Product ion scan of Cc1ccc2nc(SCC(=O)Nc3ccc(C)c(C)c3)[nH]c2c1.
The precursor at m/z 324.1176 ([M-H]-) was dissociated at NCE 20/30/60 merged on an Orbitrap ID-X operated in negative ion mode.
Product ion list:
strong (>30%): 162.0250 163.0327 175.0327 203.0279 250.1344 324.1174
medium (5-30%): 120.0813 131.0608 177.0486
